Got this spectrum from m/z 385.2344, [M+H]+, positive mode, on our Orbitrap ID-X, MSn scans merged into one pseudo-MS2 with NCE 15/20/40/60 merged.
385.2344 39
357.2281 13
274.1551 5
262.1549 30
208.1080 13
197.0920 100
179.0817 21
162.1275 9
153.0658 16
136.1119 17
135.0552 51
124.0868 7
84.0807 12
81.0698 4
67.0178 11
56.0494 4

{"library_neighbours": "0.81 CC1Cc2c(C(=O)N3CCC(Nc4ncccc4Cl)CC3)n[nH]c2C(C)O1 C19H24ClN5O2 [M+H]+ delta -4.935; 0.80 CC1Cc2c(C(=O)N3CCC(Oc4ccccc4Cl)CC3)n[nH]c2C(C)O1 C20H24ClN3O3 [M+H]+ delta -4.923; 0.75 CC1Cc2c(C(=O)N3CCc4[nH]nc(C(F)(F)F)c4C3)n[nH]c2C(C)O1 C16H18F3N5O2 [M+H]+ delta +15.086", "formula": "C20H28N6O2", "fragments": "262.1549 C14H20N3O2+; 208.1080 C10H14N3O2+; 179.0817 C9H11N2O2+; 153.0658 C7H9N2O2+; 135.0552 C7H7N2O+; 124.0868 C6H10N3+; 84.0807 C5H10N+; 67.0178 C4H3O+", "smiles": "CC1Cc2c(C(=O)N3CCC(n4nnc5c4CCCC5)CC3)n[nH]c2C(C)O1"}
